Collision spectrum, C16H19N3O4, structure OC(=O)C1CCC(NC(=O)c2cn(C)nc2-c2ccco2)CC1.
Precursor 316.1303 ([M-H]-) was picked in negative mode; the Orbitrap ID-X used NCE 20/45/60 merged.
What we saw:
+++ > 30 %	132.0323 [C7H4N2O-]; 147.0558 [C8H7N2O-]; 316.1303 [C16H18N3O4-]
++ 5–30 %	168.0659 [C8H10NO3-]
+ ≤ 5 %	41.9981 [CNO-]; 104.0375 [C6H4N2-]; 124.0762 [C7H10NO-]; 162.0667 [C8H8N3O-]
